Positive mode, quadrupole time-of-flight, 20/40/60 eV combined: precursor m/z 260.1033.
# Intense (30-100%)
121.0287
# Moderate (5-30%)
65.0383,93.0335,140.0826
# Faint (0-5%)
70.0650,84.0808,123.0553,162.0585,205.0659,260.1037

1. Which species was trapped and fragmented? [M+H]+
2. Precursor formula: C13H14N3O3+
3. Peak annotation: 140.0826 C6H10N3O+, 121.0287 C7H5O2+, 93.0335 C6H5O+
4. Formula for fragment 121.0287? C7H5O2+
5. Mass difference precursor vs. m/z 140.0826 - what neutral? C7H4O2
6. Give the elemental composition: C13H13N3O3
7. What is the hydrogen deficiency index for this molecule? 9
8. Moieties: amide, phenol, benzene ring
9. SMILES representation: O=C(NC1(c2ncon2)CCC1)c1ccccc1O
